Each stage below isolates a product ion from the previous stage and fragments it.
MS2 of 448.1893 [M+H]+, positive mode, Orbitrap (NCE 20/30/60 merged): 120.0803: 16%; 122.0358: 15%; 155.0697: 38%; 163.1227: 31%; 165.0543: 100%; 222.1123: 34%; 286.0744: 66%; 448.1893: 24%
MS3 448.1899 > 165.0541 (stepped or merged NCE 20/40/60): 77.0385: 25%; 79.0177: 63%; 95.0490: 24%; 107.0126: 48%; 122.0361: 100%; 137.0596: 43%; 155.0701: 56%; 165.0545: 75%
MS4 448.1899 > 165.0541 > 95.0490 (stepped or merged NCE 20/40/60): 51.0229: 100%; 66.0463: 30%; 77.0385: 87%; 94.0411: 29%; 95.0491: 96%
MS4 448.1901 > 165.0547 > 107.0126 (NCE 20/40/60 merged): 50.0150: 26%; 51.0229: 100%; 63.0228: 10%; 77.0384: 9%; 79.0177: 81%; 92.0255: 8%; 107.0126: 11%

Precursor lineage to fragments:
C22H30N3O5S+ -(C13H21N3O2S)-> C9H9O3+ -(C3H2O2)-> C6H7O+
C22H30N3O5S+ -(C13H21N3O2S)-> C9H9O3+ -(C3H6O)-> C6H3O2+
Q: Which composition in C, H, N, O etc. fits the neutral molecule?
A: C22H29N3O5S
Q: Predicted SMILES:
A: O(C)c1cc(OC)cc(C(=O)NCCCS(=O)(=O)N2CCN(c3ccccc3)CC2)c1
